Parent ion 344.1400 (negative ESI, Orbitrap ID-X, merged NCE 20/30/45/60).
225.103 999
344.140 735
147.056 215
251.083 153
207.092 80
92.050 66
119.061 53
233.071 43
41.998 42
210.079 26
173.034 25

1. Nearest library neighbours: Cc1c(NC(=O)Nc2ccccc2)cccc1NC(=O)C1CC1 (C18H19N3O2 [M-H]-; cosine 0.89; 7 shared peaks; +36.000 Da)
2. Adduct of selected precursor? [M-H]-
3. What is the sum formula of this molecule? C21H19N3O2
4. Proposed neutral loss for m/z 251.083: C6H7N
5. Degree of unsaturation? 14
6. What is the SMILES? Cc1cc(NC(=O)Nc2ccccc2)ccc1NC(=O)c1ccccc1
